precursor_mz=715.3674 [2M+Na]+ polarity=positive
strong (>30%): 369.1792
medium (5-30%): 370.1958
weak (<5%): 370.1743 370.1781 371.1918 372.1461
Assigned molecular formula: C19H26N2O4
Assigned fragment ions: 369.1792 C19H26N2NaO4+
MS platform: Bruker timsTOF Pro 2
Which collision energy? 40 eV
